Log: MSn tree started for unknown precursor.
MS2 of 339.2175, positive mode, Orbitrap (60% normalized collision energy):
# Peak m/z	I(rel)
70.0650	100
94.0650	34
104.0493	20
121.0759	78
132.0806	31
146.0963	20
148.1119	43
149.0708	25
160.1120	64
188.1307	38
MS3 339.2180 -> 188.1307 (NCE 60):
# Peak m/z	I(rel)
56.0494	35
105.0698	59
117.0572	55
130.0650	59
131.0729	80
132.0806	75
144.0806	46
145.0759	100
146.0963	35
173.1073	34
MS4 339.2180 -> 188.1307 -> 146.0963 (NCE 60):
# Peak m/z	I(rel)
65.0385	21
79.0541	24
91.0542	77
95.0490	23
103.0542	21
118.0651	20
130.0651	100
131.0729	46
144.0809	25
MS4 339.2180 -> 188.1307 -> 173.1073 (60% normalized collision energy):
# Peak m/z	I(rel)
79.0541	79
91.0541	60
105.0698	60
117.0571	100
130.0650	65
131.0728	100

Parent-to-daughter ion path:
C20H27N4O+ -(C8H11N2O)-> C12H16N2+ -(C2H4N)-> C10H12N+
C20H27N4O+ -(C8H11N2O)-> C12H16N2+ -(CH3)-> C11H13N2+
Q: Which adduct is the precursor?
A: [M+H]+
Q: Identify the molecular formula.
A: C20H26N4O
Q: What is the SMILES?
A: Cc1cccc(N2CCN(C(=O)C3CCc4cncn4C3)CC2)c1C
